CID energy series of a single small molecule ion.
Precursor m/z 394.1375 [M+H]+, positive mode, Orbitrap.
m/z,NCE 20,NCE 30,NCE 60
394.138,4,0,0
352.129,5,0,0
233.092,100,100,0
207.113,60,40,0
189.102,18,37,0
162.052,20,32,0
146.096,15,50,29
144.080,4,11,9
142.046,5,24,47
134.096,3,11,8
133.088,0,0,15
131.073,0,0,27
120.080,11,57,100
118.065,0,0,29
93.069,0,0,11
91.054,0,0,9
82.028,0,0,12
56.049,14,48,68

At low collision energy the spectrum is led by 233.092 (C12H13N2O3+); at high energy, 120.080 (C8H10N+) takes over.
FORMULA: C19H18F3N3O3
SMILES: Cc1ccc(N2CC(CNC(=O)Nc3ccccc3C(F)(F)F)OC2=O)cc1
